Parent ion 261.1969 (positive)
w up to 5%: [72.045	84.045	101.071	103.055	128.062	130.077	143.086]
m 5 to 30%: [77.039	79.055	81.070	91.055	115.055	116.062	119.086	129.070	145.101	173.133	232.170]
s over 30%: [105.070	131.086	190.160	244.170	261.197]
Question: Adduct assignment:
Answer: [M+H]+
Question: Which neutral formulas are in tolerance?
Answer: C13H25FN2O2 (-1.5 ppm), C16H24N2O (+2.9 ppm), C9H21FN8 (+8.8 ppm); 5 CHNOPSFCl formulas within 10 ppm
Question: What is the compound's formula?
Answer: C16H24N2O
Question: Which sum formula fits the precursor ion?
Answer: C16H25N2O+
Question: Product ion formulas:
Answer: 244.170 C16H22NO+, 131.086 C10H11+, 105.070 C8H9+
Question: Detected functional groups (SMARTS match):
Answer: amide; primary amine; benzene ring; pyrrolidine
Question: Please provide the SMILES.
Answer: CCC1C(c2ccc(C)cc2)CCN1C(=O)CCN
Question: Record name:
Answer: 3-amino-1-[2-ethyl-3-(4-methylphenyl)pyrrolidin-1-yl]propan-1-one
Question: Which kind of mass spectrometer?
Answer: Bruker timsTOF Pro 2
Question: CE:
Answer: stepped 20/40/60 eV
Question: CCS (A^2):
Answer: 167.8
